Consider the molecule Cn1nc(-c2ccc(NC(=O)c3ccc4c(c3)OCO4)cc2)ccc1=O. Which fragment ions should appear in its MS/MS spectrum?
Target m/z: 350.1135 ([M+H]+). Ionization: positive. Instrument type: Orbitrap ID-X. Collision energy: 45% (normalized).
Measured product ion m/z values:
less abundant (5-30%): 161.0704,200.0814 [C11H10N3O+],203.0812
abundant (>30%): 149.0228 [C8H5O3+],350.1129 [C19H16N3O4+]
